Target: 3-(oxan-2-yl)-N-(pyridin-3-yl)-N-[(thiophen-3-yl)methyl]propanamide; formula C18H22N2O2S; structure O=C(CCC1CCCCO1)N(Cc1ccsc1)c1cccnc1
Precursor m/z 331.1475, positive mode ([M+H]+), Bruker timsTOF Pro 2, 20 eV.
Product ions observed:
strong (>30%) at m/z 97.0114 [C5H5S+],141.0915 [C8H13O2+],191.0644 [C10H11N2S+],331.1484 [C18H23N2O2S+].
medium (5-30%) at m/z 95.0863 [C7H11+],97.0656 [C6H9O+],123.0810 [C8H11O+].
weak (<5%) at m/z 81.0705 [C6H9+].
CCS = 182.3
